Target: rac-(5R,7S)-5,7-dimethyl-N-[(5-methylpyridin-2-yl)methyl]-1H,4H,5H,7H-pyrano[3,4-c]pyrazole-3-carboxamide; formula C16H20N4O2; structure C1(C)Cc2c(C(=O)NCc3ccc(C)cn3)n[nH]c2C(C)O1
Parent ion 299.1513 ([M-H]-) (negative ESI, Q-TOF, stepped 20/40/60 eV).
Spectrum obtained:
# +++ [> 30 %]
299.150 / 255.125
# ++ [5–30 %]
151.089 / 107.062
Collision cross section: 192.8
